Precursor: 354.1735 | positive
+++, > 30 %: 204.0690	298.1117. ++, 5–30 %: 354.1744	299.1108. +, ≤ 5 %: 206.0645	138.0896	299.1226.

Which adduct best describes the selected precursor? [M+H]+
Calc. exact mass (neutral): 353.1661
Give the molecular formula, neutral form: C18H27NO4S
For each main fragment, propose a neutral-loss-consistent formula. 298.1117 C14H20NO4S+; 204.0690 C8H14NO3S+; 138.0896 C8H12NO+
Functional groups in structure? amide; sulfone; benzene ring
SMILES: CC(C)(C)c1ccc(OCCNC(=O)CC2CCS(=O)(=O)C2)cc1
Identify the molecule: N-[2-(4-tert-butylphenoxy)ethyl]-2-(1,1-dioxo-1lambda6-thiolan-3-yl)acetamide
Instrument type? Bruker timsTOF Pro 2
Energy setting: 20 eV
CCS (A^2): 194.7
